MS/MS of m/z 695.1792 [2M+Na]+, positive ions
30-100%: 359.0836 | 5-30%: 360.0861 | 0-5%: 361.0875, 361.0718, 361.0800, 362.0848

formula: C16H17FN2O3S
rdbe: 9
instrument: Bruker timsTOF Pro 2
collision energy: 20 eV
ccs: 255.6
